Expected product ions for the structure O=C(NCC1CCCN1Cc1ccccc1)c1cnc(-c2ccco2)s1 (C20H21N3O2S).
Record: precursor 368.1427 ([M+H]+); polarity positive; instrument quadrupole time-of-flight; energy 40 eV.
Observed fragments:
strong, over 30%: 91.055 [C7H7+],177.997 [C8H4NO2S+]. medium, 5 to 30%: 150.001 [C7H4NOS+],174.128 [C12H16N+],242.064. weak, up to 5%: 160.113 [C11H14N+],214.069,261.071 [C13H13N2O2S+],276.080 [C13H14N3O2S+],368.143 [C20H22N3O2S+].
CCS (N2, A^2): 189.2
